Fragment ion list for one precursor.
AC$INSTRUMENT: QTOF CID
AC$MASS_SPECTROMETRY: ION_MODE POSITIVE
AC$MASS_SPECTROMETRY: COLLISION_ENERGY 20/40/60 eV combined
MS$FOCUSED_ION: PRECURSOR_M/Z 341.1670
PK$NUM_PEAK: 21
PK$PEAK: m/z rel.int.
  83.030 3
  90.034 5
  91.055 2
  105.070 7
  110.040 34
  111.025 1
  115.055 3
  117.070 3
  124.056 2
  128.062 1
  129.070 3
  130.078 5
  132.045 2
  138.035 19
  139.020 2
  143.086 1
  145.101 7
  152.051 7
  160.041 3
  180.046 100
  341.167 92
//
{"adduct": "[M+H]+", "formula": "C20H21FN2O2", "groups": "amide; benzene ring; pyrrolidine; aryl fluoride", "smiles": "CC(=O)Nc1cc(C(=O)N2CCC(c3ccccc3C)C2)ccc1F"}
